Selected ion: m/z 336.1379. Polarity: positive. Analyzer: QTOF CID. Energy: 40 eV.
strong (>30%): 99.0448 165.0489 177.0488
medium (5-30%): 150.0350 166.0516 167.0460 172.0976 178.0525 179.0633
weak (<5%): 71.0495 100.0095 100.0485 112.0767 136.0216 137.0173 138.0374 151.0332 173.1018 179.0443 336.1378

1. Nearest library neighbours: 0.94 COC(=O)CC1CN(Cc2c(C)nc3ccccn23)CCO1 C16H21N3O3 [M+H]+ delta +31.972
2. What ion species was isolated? [M+H]+
3. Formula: C16H21N3O3S
4. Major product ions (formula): 179.0633 C9H11N2S+, 177.0488 C9H9N2S+, 172.0976 C8H14NO3+, 165.0489 C8H9N2S+, 151.0332 C7H7N2S+, 137.0173 C6H5N2S+, 112.0767 C6H10NO+, 99.0448 C5H7O2+
5. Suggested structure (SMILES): COC(=O)CC1CN(Cc2c(C3CC3)nc3sccn23)CCO1
6. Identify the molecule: methyl 2-[4-({6-cyclopropylimidazo[2,1-b][1,3]thiazol-5-yl}methyl)morpholin-2-yl]acetate
